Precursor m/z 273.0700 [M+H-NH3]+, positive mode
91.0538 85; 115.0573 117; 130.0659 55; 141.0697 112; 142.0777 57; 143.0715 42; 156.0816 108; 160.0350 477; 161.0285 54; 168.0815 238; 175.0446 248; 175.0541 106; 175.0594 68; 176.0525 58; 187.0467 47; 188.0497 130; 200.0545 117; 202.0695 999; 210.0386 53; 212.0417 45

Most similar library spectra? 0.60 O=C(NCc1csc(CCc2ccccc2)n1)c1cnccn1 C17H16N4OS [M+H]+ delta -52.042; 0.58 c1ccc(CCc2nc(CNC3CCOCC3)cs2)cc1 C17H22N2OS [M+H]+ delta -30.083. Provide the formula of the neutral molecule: C14H15N3O2S. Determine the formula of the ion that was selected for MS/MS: C14H13N2O2S+. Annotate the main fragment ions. 212.0417 C12H8N2S+; 210.0386 C13H8NS+; 202.0695 C12H12NS+; 200.0545 C12H10NS+; 176.0525 C10H10NS+; 175.0446 C10H9NS+; 160.0350 C10H8S+; 130.0659 C9H8N+. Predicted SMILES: CC(Nc1cccc(-c2ccsc2)c1)C(=O)NC(N)=O. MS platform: Bruker timsTOF Pro 2. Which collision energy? 40 eV. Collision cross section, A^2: 171.6.
